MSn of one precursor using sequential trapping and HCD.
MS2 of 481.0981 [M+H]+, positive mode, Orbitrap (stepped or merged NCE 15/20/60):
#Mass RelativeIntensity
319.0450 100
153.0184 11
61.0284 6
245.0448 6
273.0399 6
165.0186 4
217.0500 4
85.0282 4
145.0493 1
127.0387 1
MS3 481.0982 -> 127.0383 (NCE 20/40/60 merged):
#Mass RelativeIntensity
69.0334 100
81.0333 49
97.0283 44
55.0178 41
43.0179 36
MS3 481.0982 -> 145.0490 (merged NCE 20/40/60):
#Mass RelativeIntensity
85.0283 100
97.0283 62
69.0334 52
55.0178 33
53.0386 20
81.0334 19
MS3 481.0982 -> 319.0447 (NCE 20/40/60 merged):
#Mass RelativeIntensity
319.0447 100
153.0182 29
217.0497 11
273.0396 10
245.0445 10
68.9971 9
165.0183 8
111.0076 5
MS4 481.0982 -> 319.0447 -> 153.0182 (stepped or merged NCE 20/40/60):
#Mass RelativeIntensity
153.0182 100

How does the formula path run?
C21H21O13+ -(C15H14O10)-> C6H7O3+
C21H21O13+ -(C15H12O9)-> C6H9O4+
C21H21O13+ -(C6H10O5)-> C15H11O8+
1. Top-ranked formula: C21H20O13
2. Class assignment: Phenylpropanoids and polyketides > Flavonoids > Flavonoid glycosides
3. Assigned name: myricetin-3-O-hexoside
4. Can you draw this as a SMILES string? O1C(CO)C(O)C(O)C(O)C1Oc1c(-c2cc(O)c(O)c(O)c2)oc2cc(O)cc(O)c2c1=O
5. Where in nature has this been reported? Betula pubescens, Betula pendula and 59 more
